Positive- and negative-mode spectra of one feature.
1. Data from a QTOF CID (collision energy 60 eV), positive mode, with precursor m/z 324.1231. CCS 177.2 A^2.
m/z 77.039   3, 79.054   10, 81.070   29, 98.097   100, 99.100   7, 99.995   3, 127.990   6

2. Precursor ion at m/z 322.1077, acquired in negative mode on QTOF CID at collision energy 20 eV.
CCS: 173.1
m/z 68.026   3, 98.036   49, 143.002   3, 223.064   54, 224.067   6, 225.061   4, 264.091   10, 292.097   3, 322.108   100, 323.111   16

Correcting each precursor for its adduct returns 323.1158 from 324.1231 as [M+H]+; 323.1150 from 322.1077 as [M-H]-.
{"formula": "C14H18ClN5O2", "fragments": "from the [M+H]+ precursor, 127.990 C5H3ClNO+; 99.995 C4H3ClN+; 98.097 C6H12N+; 81.070 C6H9+; 79.054 C6H7+", "smiles": "O=C(NC1CCCCC1n1cc(CO)nn1)c1cc(Cl)c[nH]1", "name": "4-chloro-N-[(1S,2R)-2-[4-(hydroxymethyl)-1H-1,2,3-triazol-1-yl]cyclohexyl]-1H-pyrrole-2-carboxamide"}
